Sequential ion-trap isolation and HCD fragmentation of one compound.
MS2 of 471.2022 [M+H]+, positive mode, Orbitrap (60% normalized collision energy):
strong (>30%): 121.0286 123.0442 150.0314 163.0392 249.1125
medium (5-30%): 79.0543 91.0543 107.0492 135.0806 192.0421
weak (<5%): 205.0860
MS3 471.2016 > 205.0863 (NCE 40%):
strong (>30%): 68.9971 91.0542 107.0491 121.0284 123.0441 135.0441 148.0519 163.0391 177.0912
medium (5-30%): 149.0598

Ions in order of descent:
C26H31O8+ -(C14H18O5)-> C12H13O3+
Formula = C26H30O8
Class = Phenylpropanoids and polyketides > Isocoumarins and derivatives
Smiles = C(CC)CCc1cc2cc(O)cc(Oc3c(O)cc(O)c(C(=O)O)c3CCCCC)c2c(=O)o1
